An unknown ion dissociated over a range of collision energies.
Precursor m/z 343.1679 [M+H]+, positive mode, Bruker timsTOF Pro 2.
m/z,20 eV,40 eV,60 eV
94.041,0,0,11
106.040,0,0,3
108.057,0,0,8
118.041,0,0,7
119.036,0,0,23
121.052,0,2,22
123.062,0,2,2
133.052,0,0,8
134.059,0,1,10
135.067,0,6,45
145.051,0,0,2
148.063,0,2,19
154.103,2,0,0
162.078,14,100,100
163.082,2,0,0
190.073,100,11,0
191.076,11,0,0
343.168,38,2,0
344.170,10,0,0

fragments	190.073 C8H8N5O+
formula	C17H19FN6O
smiles	CN(CCc1ccc(F)cc1)C(=O)CN(C)c1ncnc2nc[nH]c12
